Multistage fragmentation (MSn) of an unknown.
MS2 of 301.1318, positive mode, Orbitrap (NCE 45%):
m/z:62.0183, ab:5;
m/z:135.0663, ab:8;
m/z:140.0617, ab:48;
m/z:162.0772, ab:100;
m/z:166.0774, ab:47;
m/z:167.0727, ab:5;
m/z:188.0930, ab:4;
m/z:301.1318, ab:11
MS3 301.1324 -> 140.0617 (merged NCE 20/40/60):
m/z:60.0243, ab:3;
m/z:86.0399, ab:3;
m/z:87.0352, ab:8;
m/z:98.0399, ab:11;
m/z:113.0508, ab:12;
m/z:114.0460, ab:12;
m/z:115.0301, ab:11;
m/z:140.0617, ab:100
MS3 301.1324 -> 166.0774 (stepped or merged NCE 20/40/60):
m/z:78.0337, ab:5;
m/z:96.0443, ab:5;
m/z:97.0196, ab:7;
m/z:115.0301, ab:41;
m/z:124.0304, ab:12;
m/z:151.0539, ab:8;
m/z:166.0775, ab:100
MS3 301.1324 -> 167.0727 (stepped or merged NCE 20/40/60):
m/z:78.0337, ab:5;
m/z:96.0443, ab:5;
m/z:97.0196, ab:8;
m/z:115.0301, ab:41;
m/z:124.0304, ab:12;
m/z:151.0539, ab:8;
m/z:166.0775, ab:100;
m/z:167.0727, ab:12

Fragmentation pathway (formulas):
C13H14FN8+ -(C7H7N5)-> C6H7FN3+
C13H14FN8+ -(C5H5N5)-> C8H9FN3+
C13H14FN8+ -(C6H6N4)-> C7H8FN4+
1. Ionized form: [M+H]+
2. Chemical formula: C13H13FN8
3. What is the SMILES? Fc1cnc(N2CCN(c3ncnc4nc[nH]c34)CC2)nc1
